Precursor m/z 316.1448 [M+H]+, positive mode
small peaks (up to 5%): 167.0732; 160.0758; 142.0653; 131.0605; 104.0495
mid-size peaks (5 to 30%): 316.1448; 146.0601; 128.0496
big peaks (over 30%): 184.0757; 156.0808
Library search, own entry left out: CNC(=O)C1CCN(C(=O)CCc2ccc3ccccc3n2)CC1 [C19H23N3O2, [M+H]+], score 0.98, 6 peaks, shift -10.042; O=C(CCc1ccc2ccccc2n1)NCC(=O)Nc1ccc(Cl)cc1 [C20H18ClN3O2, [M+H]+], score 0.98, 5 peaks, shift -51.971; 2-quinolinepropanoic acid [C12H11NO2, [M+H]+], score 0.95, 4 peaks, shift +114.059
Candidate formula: C20H17N3O
Formula, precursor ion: C20H18N3O+
Can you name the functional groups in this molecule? amide; benzene ring; pyridine; indole
Give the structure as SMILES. O=C(CCc1ccc2ccccc2n1)Nc1cccc2cc[nH]c12
Which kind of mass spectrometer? Orbitrap ID-X
Energy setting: merged NCE 20/30/60
